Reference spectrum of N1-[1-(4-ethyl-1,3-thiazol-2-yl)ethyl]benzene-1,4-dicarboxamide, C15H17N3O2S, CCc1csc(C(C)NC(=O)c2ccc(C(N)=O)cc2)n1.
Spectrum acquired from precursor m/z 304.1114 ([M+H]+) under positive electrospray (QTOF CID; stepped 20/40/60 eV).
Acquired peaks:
[87.0264,3] [103.0183,9] [120.0448,3] [125.0299,19] [140.0533,100] [148.0401,14] [304.1127,13]
Ion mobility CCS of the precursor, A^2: 175.6
